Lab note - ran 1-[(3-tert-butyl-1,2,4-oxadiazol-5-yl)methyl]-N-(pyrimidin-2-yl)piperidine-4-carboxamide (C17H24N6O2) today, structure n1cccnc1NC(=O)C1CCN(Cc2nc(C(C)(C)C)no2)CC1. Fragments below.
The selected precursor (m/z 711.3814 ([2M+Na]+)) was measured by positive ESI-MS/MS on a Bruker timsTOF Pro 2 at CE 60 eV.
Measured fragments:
219.1246:999 241.1064:770 367.1854:181 311.1241:64 96.0817:36 112.0770:31 188.0809:29 124.0770:29
